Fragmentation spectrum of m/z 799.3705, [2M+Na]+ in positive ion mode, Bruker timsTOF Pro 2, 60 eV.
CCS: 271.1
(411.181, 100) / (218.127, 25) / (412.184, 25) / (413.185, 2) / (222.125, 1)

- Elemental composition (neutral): C20H25FN4O3
- Rings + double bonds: 10
- Structure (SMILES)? c12ccc(F)cc1C(NC(=O)N1CCC(c3noc(C(C)C)n3)CC1)CCO2
